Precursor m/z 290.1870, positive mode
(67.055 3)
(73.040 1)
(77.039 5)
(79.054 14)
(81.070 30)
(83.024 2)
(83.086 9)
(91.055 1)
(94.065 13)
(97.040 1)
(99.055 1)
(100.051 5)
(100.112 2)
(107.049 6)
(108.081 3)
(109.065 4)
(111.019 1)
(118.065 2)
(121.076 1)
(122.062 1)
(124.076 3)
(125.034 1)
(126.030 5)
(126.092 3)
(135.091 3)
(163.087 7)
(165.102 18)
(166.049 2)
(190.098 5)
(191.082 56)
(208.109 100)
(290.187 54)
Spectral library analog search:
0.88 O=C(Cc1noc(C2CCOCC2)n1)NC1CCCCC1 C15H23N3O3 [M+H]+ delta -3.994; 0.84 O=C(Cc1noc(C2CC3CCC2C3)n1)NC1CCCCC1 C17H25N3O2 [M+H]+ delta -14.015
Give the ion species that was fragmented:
[M+H-H2O]+
What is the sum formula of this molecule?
C16H25N3O3
How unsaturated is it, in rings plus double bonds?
6
Groups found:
amide; alcohol
Give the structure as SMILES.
O=C(Cc1noc(CC2(O)CCCC2)n1)NC1CCCCC1
MS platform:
Bruker timsTOF Pro 2
Collision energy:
20/40/60 eV combined
Collision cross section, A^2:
178.7
